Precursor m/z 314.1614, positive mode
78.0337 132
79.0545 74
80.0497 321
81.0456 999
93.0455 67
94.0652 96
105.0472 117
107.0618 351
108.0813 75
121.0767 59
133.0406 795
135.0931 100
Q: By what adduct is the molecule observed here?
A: [M+H]+
Q: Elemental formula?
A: C16H19N5O2
Q: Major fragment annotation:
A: 135.0931 C8H11N2+, 133.0406 C7H5N2O+, 107.0618 C6H7N2+, 105.0472 C6H5N2+, 94.0652 C6H8N+, 81.0456 C4H5N2+, 80.0497 C5H6N+, 78.0337 C5H4N+
Q: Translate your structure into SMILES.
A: Cn1c(C#N)ccc1C(=O)NCC1CCCOC1c1ccn[nH]1
Q: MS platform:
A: Bruker timsTOF Pro 2
Q: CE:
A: 60 eV
Q: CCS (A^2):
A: 179.9
